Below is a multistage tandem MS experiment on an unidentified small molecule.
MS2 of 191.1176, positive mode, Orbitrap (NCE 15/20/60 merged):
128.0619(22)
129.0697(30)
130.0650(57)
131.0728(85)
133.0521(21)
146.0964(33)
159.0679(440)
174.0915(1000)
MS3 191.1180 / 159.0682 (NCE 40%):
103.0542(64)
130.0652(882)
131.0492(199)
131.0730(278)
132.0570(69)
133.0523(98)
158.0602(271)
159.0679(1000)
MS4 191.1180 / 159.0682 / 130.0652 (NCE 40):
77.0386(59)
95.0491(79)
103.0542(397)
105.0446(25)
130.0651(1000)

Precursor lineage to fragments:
C11H15N2O+, minus CH6N gives C10H9NO+, minus CHO gives C9H8N+
Which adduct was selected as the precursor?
[M+H]+
Elemental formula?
C11H14N2O
Q: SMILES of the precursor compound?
Cc1[nH]c2ccc(O)cc2c1CCN
Name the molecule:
2-Methyl-5-hydroxytryptamine
